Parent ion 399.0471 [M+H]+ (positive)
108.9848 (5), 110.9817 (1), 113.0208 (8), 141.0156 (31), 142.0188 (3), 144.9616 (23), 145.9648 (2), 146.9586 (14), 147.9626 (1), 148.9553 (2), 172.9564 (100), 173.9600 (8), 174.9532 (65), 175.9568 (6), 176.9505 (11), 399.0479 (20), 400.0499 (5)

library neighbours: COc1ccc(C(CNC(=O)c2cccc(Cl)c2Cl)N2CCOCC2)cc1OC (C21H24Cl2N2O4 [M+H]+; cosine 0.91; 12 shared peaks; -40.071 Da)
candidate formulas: C18H14Cl2F2N2O2 (-0.5 ppm), C19H17ClF2OS2 (+5.2 ppm), C12H11N6O8P (+5.6 ppm); 250 CHNOPSFCl formulas within 10 ppm
formula: C18H14Cl2F2N2O2
rdbe: 11
smiles: O=C(c1cc(F)ccc1F)N1CCN(C(=O)c2cccc(Cl)c2Cl)CC1
instrument: Bruker timsTOF Pro 2
collision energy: 20/40/60 eV combined
ccs: 190.0
